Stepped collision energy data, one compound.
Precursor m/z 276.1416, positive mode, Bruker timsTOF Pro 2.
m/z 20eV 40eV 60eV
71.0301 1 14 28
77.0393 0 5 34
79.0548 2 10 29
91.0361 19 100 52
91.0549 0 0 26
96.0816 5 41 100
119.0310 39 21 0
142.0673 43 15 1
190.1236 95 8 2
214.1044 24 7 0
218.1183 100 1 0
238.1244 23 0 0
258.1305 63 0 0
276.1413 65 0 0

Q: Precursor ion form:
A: [M+H]+
Q: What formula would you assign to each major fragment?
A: 258.1305 C13H18F2NO2+; 214.1044 C11H14F2NO+; 119.0310 C5H5F2O+; 96.0816 C6H10N+; 91.0361 C4H5F2+; 71.0301 C4H4F+
Q: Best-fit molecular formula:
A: C13H19F2NO3
Q: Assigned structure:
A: C(=O)(N1CCCC(CCC(=O)O)C1)C1(C)CC1(F)F
